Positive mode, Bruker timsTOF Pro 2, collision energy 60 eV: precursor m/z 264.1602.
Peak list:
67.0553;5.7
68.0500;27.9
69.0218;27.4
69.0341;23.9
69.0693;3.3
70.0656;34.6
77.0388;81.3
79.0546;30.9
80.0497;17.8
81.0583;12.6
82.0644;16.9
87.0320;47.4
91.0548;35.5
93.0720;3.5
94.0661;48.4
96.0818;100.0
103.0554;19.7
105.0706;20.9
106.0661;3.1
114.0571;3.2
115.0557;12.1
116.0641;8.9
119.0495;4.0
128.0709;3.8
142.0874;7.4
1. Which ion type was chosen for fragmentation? [M+H]+
2. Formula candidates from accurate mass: C15H21NO3 (+3.0 ppm), C10H22ClN5O (+6.2 ppm), C12H25NO3S (-9.8 ppm); 9 CHNOPSFCl formulas within 10 ppm
3. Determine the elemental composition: C15H21NO3
4. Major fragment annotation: 96.0818 C6H10N+; 94.0661 C6H8N+; 91.0548 C7H7+; 87.0320 C3H5NO2+; 77.0388 C6H5+
5. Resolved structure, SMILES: Cc1ccc(C)c(OCCN2CCC(C(=O)O)C2)c1
